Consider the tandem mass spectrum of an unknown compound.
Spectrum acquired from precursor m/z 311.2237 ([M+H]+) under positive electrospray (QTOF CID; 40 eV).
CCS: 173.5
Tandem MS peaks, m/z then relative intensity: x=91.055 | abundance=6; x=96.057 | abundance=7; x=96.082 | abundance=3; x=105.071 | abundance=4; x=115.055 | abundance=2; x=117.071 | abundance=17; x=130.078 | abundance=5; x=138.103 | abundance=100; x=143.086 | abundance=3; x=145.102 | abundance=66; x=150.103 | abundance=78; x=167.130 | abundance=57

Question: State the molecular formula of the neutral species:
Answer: C19H26N4
Question: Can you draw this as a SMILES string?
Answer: c1ccc2c(c1)C(NCc1nnc3n1CCCCC3)CCCC2
